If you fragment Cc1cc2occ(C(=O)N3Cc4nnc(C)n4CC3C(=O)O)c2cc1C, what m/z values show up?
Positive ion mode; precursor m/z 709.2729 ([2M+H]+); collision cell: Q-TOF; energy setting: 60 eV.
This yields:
strong (>30%): 173.0601 [C11H9O2+]
medium (5-30%): 311.1507 [C17H19N4O2+] 96.0556 [C4H6N3+]
weak (<5%): 165.0807
